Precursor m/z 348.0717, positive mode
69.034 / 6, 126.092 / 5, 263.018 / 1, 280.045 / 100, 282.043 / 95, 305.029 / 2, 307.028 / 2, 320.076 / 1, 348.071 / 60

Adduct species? [M+H]+. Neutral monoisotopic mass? 347.0633. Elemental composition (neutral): C16H18BrN3O. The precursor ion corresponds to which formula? C16H19BrN3O+. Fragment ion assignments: 280.045 C12H15BrN3+; 126.092 C7H12NO+; 69.034 C4H5O+. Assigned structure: N#Cc1cc(Br)ccc1N1CCCN(C(=O)C2CC2)CC1. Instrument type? Bruker timsTOF Pro 2. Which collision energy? 20 eV. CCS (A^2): 169.4.
